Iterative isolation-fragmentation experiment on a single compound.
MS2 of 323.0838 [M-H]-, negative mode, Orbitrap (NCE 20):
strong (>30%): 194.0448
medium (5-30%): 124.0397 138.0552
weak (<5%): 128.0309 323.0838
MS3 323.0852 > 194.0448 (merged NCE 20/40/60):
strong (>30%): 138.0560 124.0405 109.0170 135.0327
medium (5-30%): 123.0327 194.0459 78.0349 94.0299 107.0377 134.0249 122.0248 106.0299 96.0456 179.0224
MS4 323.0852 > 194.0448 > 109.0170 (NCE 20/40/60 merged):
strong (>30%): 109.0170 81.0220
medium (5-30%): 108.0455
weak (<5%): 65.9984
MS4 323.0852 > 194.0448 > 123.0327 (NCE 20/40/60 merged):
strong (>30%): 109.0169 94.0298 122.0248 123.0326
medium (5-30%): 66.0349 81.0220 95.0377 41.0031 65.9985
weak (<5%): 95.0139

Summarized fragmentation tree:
C15H13F2N2O4- -(C6H5F2N)-> C9H8NO4- -(C4H5O2)-> C5H3NO2-
C15H13F2N2O4- -(C6H5F2N)-> C9H8NO4- -(C3H3O2)-> C6H5NO2-
Formula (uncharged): C15H14F2N2O4. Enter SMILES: COc1cn(CC(=O)Nc2ccc(F)cc2F)c(CO)cc1=O.
